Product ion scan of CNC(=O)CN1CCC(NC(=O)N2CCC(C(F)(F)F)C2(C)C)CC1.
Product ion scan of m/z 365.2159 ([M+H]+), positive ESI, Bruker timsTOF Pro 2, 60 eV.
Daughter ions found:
over 30%: 139.0873	152.0689 | 5 to 30%: 96.0816	109.0453	111.0608	132.0625 | up to 5%: 82.0656	83.0733	91.0360	96.0449	131.0674
